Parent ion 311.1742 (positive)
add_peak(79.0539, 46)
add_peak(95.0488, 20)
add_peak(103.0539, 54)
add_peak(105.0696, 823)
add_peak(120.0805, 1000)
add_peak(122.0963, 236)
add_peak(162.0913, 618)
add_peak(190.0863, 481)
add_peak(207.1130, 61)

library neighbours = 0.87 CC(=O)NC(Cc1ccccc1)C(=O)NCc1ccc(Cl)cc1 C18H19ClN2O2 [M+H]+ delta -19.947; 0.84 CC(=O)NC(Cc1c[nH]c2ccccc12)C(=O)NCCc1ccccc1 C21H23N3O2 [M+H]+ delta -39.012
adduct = [M+H]+
neutral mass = 310.1681
formula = C19H22N2O2
fragments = 207.1130 C11H15N2O2+; 190.0863 C11H12NO2+; 162.0913 C10H12NO+; 122.0963 C8H12N+; 120.0805 C8H10N+; 105.0696 C8H9+; 103.0539 C8H7+; 79.0539 C6H7+
instrument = Orbitrap ID-X
collision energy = NCE 15/20/60 merged
